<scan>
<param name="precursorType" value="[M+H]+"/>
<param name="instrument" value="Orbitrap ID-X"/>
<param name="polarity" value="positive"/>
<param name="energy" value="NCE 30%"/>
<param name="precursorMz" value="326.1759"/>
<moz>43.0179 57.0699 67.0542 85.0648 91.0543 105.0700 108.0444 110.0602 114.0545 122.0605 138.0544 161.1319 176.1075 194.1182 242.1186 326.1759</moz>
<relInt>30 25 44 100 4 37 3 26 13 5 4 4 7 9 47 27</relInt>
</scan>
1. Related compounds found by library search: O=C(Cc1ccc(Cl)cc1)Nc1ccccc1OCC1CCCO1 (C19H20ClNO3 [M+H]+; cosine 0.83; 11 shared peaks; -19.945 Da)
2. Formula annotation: C20H23NO3
3. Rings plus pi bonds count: 10
4. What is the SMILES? O=C(CCc1ccccc1)Nc1ccc(OCC2CCCO2)cc1
